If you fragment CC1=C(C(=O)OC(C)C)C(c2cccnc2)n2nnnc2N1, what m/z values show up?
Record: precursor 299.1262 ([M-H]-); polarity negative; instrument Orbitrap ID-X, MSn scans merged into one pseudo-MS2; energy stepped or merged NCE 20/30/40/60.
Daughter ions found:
big peaks, over 30%: 157.0763 [C10H9N2-] | mid-size peaks, 5 to 30%: 130.0656 [C9H8N-], 155.0606 [C10H7N2-], 243.1124, 299.1241 [C14H15N6O2-] | small peaks, up to 5%: 141.0449 [C9H5N2-], 156.0683 [C10H8N2-], 201.0656, 216.1015
